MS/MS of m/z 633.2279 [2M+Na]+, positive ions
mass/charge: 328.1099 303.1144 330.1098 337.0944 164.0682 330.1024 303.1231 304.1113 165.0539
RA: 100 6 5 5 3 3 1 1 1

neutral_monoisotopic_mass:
305.1198
What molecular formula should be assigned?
C15H19N3O2S
Propose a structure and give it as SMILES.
CC(=O)NC(C(=O)Nc1nc2c(C)cccc2s1)C(C)C
Which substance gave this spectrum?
2-acetamido-3-methyl-N-(4-methyl-1,3-benzothiazol-2-yl)butanamide
Instrument:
Bruker timsTOF Pro 2
Which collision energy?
stepped 20/40/60 eV
CCS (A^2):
238.1
